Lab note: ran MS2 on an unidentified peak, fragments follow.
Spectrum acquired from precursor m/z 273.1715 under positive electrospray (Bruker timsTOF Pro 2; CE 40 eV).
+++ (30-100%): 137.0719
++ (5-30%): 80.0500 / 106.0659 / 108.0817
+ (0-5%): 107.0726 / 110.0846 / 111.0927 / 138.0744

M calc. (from [M+H]+): 273.1715 - 1.0073 = 272.1642 Da
Within 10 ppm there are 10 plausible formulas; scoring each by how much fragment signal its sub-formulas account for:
C15H20N4O +1.9 ppm, 95%
C12H21FN4O2 -2.3 ppm, 95%
C13H25N2O2P -4.2 ppm, 95%
C14H25ClN2O -4.8 ppm, 14%
C8H17FN10 +7.5 ppm, 26%
Rather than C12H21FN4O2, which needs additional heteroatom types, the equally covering C15H20N4O is selected (+1.9 ppm, RDBE 8).
Interpretation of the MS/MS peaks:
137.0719 C7H9N2O+, loss of C8H12N2
111.0927 C6H11N2+, loss of C9H10N2O
108.0817 C7H10N+, loss of C8H11N3O
106.0659 C7H8N+, loss of C8H13N3O
80.0500 C5H6N+, loss of C10H15N3O
Fragment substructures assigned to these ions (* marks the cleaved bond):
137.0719 *C(=O)c1c(C)nn(C)c1C
111.0927 *c1c(C)nn(C)c1C
108.0817 *C(C)c1cccnc1
106.0659 *C(C)c1cccnc1
What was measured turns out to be Cc1nn(C)c(C)c1C(=O)N(C)C(C)c1cccnc1, i.e. C15H20N4O.
